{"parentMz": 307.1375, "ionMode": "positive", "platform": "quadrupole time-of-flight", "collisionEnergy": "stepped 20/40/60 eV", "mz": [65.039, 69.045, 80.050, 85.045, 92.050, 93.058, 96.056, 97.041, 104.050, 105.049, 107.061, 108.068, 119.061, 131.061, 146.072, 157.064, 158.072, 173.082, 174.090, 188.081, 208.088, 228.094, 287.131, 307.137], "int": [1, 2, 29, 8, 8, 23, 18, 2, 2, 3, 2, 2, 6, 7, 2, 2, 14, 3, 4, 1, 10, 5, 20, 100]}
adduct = [M+NH4]+
neutral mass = 289.1038
formula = C12H14F3N3O2
fragments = 228.094 C10H12F2N3O+; 208.088 C10H11FN3O+; 158.072 C9H8N3+; 131.061 C8H7N2+; 119.061 C7H7N2+; 80.050 C5H6N+
smiles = O=C(NCC(F)(F)F)c1cccnc1N1CCOCC1
